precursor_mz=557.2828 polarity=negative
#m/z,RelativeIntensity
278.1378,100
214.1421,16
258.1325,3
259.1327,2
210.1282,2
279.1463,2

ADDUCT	[2M-H]-
FORMULA	C13H20F3NO2
SMILES	O=C(O)C1CN(CC2CCCCC2)CC1C(F)(F)F
INSTRUMENT	Bruker timsTOF Pro 2
COLLISION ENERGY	40 eV
CCS	228.0
